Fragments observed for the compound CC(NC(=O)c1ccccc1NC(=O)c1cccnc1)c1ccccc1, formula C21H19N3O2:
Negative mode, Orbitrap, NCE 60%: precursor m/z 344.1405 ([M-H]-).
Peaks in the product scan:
strong (>30%): 41.9980 [CNO-] 161.0348 [C8H5N2O2-] 195.0555 [C12H7N2O-] 197.0712 [C12H9N2O-]
medium (5-30%): 92.0500 [C6H6N-] 118.0292 [C7H4NO-] 122.0241 222.0665 [C13H8N3O-]
